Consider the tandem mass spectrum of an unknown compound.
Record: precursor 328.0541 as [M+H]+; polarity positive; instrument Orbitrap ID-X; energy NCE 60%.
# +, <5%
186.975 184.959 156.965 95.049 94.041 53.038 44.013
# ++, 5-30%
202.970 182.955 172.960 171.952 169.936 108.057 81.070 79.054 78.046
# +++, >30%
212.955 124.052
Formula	C14H18BrNO3
Smiles	COc1ccc(Br)c(C(=O)NCC2(O)CCCC2)c1
